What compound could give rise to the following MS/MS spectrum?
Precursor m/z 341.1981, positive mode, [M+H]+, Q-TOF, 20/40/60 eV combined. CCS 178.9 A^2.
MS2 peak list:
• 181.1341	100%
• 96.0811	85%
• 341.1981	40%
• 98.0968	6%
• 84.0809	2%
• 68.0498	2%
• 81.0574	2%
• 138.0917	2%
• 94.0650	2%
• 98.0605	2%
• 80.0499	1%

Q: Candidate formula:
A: C19H24N4O2
Q: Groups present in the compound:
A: lactam, tertiary amine, benzene ring, piperidine
Q: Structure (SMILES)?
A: O=C1CCCN1C1CCCN(CCc2nc(-c3ccccc3)no2)C1
